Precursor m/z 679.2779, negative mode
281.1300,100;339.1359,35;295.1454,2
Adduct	[2M-H]-
Formula	C19H20N2O4
Smiles	CN1CCCN(C(=O)c2ccc(OCC(=O)O)cc2)c2ccccc21
Name	2-[4-(5-methyl-2,3,4,5-tetrahydro-1H-1,5-benzodiazepine-1-carbonyl)phenoxy]acetic acid
Instrument	Bruker timsTOF Pro 2
Collision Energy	40 eV
Ccs	244.4
